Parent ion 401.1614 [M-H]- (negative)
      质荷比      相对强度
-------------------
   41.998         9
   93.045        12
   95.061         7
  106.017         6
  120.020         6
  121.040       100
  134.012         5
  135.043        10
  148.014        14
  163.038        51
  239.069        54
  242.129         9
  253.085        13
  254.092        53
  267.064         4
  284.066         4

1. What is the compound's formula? C23H22N4O3
2. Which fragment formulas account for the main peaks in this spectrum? 254.092 C14H12N3O2-; 239.069 C13H9N3O2-; 163.038 C7H5N3O2-; 135.043 C6H5N3O-; 41.998 CNO-
3. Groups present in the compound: amide, benzene ring, pyrimidine
4. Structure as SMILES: CC(NC(=O)c1cn(C)c2c(=O)n(Cc3ccccc3)c(=O)[nH]c12)c1ccccc1
5. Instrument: Orbitrap ID-X
6. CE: NCE 60%
